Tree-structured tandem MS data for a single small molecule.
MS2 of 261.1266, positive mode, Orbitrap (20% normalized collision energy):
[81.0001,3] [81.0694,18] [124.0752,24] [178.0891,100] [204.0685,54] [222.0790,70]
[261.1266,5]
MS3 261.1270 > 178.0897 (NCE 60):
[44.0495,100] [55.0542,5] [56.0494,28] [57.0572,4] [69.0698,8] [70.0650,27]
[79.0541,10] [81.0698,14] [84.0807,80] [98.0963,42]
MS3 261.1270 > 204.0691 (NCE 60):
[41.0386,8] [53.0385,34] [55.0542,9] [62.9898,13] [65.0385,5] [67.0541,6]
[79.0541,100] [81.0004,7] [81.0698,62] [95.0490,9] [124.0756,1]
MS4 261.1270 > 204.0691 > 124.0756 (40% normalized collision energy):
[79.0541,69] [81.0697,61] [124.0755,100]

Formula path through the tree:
C11H21N2O3S+ -(C4H5NO)-> C7H16NO2S+
C11H21N2O3S+ -(C3H7N)-> C8H14NO3S+ -(CH4O2S)-> C7H10NO+
Precursor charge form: [M+H]+. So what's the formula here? C11H20N2O3S. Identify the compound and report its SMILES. CS(=O)(=O)CC1CCCN(C(=O)NC2CC2)C1.
